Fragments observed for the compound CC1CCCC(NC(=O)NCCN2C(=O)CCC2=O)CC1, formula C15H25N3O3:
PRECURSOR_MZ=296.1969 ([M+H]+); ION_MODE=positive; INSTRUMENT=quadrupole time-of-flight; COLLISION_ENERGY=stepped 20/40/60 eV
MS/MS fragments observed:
strong (>30%): 126.0553 143.0819
medium (5-30%): 98.0602
weak (<5%): 169.0613
